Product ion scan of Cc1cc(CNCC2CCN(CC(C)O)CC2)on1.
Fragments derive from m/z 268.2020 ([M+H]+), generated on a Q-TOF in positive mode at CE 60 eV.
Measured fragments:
strong (>30%): 98.0971 [C6H12N+]
medium (5-30%): 82.0659 [C5H8N+] 96.0452 [C5H6NO+] 96.0814 [C6H10N+] 110.0966 [C7H12N+] 156.1389 [C9H18NO+]
weak (<5%): 70.0661 [C4H8N+] 77.0391 [C6H5+] 79.0546 [C6H7+] 81.0708 [C6H9+] 84.0824 [C5H10N+] 94.0654 [C6H8N+] 102.0927 [C5H12NO+] 108.0820 [C7H10N+] 112.1115 [C7H14N+] 124.1125 [C8H14N+] 138.1280 [C9H16N+]
